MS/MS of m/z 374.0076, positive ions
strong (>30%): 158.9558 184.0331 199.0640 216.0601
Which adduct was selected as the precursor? [M+H]+. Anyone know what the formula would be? C14H14BrClFN3O. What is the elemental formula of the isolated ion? C14H15BrClFN3O+. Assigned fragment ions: 216.0601 C10H12ClFNO+; 184.0331 C9H8ClFN+. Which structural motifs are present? tertiary amine, benzene ring, morpholine, pyrazole, aryl fluoride, aryl chloride, aryl bromide. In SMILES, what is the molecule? Fc1ccc(C2CN(Cc3[nH]ncc3Br)CCO2)cc1Cl. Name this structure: 4-[(4-bromo-1H-pyrazol-5-yl)methyl]-2-(3-chloro-4-fluorophenyl)morpholine. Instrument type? Bruker timsTOF Pro 2. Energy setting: 40 eV. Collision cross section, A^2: 168.8.
